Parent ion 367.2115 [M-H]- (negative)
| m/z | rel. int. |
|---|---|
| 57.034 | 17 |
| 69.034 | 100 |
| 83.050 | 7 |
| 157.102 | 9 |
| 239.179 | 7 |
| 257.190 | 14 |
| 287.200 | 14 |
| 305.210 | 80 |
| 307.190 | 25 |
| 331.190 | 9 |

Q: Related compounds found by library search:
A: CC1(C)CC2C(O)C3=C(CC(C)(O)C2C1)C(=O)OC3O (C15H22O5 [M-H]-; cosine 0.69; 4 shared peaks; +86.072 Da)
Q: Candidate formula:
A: C20H32O6
Q: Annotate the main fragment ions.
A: 307.190 C18H27O4-; 305.210 C19H29O3-; 257.190 C18H25O-; 69.034 C4H5O-; 57.034 C3H5O-
Q: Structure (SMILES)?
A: C=C1CCC2C(C)(CO)C(O)CCC2(C)C1CC=C(C(=O)O)C(O)CO
Q: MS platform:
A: Orbitrap ID-X
Q: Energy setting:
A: NCE 45%
